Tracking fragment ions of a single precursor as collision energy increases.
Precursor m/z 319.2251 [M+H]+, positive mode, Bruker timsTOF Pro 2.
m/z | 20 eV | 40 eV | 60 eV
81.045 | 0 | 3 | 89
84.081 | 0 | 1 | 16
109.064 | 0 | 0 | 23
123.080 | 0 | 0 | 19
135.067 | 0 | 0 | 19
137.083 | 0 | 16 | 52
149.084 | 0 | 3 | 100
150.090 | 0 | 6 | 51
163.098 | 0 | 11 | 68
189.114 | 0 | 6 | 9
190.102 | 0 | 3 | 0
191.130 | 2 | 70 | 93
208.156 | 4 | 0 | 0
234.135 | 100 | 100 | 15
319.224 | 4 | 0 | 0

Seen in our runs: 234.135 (C11H16N5O+) tops the low-energy scan, 149.084 (C7H9N4+) tops the high-energy scan.
1. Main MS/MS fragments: 234.135 C11H16N5O+; 191.130 C10H15N4+; 163.098 C8H11N4+; 150.090 C9H12NO+; 149.084 C7H9N4+; 137.083 C6H9N4+; 135.067 C6H7N4+; 84.081 C5H10N+
2. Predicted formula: C16H26N6O
3. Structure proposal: CNc1cc(N2CCCC2CNC(=O)NCC=C(C)C)ncn1
